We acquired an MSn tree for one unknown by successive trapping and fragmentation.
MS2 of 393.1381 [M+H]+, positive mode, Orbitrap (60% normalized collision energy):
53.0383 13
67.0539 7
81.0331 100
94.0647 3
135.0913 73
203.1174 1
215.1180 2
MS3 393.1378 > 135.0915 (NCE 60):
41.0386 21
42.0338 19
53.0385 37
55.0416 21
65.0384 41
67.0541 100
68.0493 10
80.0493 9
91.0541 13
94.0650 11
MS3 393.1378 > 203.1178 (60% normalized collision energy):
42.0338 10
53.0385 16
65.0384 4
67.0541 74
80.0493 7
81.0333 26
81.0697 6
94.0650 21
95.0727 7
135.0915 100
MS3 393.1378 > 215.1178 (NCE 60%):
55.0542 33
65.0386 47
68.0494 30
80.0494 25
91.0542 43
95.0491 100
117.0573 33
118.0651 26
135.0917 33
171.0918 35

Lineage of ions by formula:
C21H21N4O2S+ -(C13H10N2O2S)-> C8H11N2+
C21H21N4O2S+ -(C8H6N2OS)-> C13H15N2O+
{"formula": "C21H20N4O2S", "smiles": "c1cccc2nc(C(=O)N(Cc3ccco3)Cc3nn(C)c4c3CCC4)sc12"}
